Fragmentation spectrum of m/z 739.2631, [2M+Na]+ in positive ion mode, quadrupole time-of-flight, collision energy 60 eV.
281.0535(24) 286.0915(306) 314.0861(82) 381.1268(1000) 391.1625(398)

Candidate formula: C14H17F3N6O2.
